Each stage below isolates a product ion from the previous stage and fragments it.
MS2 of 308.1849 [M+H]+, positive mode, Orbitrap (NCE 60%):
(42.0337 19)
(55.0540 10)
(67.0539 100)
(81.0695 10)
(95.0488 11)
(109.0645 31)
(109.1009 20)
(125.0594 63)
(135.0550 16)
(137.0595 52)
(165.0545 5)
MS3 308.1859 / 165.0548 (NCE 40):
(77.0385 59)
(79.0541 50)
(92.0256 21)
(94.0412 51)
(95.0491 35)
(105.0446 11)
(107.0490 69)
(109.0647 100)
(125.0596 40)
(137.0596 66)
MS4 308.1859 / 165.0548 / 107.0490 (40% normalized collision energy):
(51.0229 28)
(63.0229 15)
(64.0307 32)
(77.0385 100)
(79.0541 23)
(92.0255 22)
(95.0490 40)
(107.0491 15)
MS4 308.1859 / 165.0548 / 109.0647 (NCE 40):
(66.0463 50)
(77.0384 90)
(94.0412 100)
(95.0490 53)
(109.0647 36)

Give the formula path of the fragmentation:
C17H26NO4+, minus C8H17NO gives C9H9O3+, minus C2H2O2 gives C7H7O+
C17H26NO4+, minus C8H17NO gives C9H9O3+, minus C2O2 gives C7H9O+
FORMULA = C17H25NO4
SMILES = COc1cccc(OCC(=O)NCC(O)C2CCCCC2)c1
